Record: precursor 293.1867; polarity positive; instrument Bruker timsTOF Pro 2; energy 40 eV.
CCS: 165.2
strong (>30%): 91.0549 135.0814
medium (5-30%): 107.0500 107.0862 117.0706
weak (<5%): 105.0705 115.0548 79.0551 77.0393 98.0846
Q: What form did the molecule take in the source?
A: [M+H]+
Q: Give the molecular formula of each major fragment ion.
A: 135.0814 C9H11O+, 107.0500 C7H7O+, 91.0549 C7H7+
Q: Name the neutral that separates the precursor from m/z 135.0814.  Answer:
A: C7H14N2O2
Q: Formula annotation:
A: C16H24N2O3
Q: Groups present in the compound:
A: carboxylic acid, tertiary amine, benzene ring, piperazine
Q: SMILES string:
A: CCOc1ccccc1CN1CCN(CC(=O)O)C(C)C1
